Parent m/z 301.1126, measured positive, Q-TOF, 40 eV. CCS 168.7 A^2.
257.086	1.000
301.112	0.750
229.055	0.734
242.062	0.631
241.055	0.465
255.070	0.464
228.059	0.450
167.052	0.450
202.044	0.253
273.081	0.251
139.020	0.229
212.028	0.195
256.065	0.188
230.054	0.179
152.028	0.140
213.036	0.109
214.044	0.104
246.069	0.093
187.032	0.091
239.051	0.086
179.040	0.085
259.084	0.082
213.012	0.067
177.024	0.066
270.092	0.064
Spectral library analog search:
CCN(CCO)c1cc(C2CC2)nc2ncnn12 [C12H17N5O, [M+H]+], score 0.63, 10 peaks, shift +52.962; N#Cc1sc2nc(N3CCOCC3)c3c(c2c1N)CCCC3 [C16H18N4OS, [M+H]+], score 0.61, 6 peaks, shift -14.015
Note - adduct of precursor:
[M+H]+
What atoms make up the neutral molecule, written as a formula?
C15H16N4OS
From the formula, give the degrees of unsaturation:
10
Give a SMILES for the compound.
c1(N(CC)CCO)ncnc2c(-c3ccccc3)nsc12
What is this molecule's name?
2-[ethyl({3-phenyl-[1,2]thiazolo[4,5-d]pyrimidin-7-yl})amino]ethan-1-ol
